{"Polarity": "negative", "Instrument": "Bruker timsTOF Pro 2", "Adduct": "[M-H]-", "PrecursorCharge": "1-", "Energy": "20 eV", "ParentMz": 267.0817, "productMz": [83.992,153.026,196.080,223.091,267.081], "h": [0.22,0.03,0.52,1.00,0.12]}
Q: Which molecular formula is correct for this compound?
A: C12H16N2O3S
Q: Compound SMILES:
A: C1(CCC)(C(=O)O)CCCN1C(=O)c1cncs1
